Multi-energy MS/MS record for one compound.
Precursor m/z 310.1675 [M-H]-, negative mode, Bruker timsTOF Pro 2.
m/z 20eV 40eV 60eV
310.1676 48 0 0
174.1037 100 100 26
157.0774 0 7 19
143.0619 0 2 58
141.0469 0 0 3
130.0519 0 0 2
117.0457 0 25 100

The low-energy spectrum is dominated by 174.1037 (C10H12N3-), the high-energy spectrum by 117.0457 (C7H5N2-).
{"fragments": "174.1037 C10H12N3-; 157.0774 C10H9N2-; 143.0619 C9H7N2-; 117.0457 C7H5N2-", "formula": "C17H21N5O", "smiles": "CCC(NC(=O)Cc1c(C)n[nH]c1C)c1nc2ccccc2[nH]1"}
